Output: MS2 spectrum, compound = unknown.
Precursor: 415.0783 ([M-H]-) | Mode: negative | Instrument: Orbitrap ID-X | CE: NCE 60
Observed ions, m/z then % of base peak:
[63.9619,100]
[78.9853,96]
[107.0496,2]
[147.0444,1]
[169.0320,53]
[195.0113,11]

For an [M-H]- ion, the uncharged species has mass 415.0783 + 1.0073 = 416.0856 Da.
Mass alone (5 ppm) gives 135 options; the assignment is C20H20N2O4S2, error -2.1 ppm, RDBE 12.
The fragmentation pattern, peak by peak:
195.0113 C9H7O3S-, loss of C11H12N2OS
169.0320 C8H9O2S-, loss of C12H10N2O2S
78.9853 CH3O2S-, loss of C19H16N2O2S
63.9619 O2S-, loss of C20H19N2O2S
It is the C20H20N2O4S2 compound drawn as COc1ccc(-c2nc(NC(=O)CS(=O)(=O)c3ccc(C)cc3)sc2C)cc1.
